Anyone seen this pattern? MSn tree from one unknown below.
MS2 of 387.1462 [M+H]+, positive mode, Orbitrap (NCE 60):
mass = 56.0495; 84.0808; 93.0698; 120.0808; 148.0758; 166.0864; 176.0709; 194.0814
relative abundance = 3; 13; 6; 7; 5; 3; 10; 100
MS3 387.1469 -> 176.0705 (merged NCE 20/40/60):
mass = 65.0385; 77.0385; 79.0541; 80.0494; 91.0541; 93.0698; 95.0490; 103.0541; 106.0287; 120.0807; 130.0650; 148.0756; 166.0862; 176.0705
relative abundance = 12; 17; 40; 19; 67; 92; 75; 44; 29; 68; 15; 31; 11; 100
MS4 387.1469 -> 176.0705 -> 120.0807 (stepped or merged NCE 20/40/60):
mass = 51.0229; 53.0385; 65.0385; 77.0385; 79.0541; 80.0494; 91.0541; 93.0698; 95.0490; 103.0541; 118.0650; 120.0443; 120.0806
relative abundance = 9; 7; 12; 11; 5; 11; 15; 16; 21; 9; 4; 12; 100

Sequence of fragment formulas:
C21H24ClN2O3+ -(C11H14ClNO)-> C10H10NO2+ -(C2O2)-> C8H10N+
1. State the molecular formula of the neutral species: C21H23ClN2O3
2. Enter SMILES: O=C(c1cc2c([nH]c1=O)CCCC2)N1CCCC(Oc2ccccc2Cl)C1
3. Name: 3-[3-(2-chlorophenoxy)piperidine-1-carbonyl]-1,2,5,6,7,8-hexahydroquinolin-2-one
